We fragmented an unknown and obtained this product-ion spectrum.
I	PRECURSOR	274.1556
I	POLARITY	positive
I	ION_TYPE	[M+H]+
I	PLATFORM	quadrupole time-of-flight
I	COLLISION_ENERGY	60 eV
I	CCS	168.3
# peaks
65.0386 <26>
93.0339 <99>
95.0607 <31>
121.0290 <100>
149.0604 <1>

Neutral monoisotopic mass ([M+H]+): 274.1556 - 1.0073 = 273.1483 Da
Candidates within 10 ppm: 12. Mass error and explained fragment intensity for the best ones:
C8H19N9S -0.3 ppm, 100%
C15H19N3O2 +2.2 ppm, 100%
C10H20ClN7 +5.3 ppm, 100%
Coverage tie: C15H19N3O2 and C8H19N9S. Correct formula C15H19N3O2, mass error +2.2 ppm, RDBE 8.
Candidate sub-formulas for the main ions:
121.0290 C7H5O2+, loss of C8H15N3
95.0607 C5H7N2+, loss of C10H13NO2
93.0339 C6H5O+, loss of C9H15N3O
65.0386 C5H5+, loss of C10H15N3O2
Here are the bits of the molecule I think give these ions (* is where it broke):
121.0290 *Oc1ccc(C(*)=O)cc1
95.0607 *Cc1nccn1C
93.0339 *Oc1ccc(*)cc1
Answer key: 4-ethoxy-N-methyl-N-[(1-methyl-1H-imidazol-2-yl)methyl]benzamide (C15H19N3O2); SMILES CCOc1ccc(C(=O)N(C)Cc2nccn2C)cc1
